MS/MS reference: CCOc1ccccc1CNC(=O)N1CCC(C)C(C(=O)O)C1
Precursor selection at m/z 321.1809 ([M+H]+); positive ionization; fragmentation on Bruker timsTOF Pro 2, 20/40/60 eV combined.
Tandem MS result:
strong (>30%): 135.0815 [C9H11O+] 91.0549 [C7H7+]
medium (5-30%): 321.1814 [C17H25N2O4+] 144.1028 [C7H14NO2+] 142.0871 [C7H12NO2+] 107.0864 [C8H11+] 107.0499 [C7H7O+] 98.0973 [C6H12N+] 77.0389 [C6H5+]
weak (<5%): 170.0823 [C8H12NO3+] 126.0922 [C7H12NO+] 117.0707 [C9H9+] 115.0550 [C9H7+] 79.0545 [C6H7+]
